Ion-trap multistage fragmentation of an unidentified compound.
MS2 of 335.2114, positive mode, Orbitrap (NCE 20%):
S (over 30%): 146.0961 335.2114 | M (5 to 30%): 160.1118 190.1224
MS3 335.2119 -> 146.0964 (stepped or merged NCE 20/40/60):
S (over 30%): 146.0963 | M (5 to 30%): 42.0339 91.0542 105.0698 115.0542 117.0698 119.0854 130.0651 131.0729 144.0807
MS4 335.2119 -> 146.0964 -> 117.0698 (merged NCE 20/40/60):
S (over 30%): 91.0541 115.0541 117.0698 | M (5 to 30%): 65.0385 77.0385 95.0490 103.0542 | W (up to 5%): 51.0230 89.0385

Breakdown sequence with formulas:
C22H27N2O+ -(C12H15NO)-> C10H12N+ -(CH3N)-> C9H9+
Q: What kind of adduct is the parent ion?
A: [M+H]+
Q: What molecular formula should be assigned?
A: C22H26N2O
Q: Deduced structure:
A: Cc1c(C)n(CC(O)CN2CCc3ccccc3C2)c2ccccc12
